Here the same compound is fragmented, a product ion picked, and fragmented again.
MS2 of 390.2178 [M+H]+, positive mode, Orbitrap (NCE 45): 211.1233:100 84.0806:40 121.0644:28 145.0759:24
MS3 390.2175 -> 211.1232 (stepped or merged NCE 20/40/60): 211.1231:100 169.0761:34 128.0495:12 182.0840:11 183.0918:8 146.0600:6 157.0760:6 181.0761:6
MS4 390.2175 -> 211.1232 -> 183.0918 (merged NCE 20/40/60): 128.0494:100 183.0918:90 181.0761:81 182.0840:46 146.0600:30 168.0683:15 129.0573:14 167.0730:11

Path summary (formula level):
C24H28N3O2+ -(C10H13NO2)-> C14H15N2+ -(C2H4)-> C12H11N2+
formula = C24H27N3O2
smiles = COc1ccc(CCC(=O)N(c2nccc3ccccc23)C2CCCNC2)cc1
name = R-IMPP
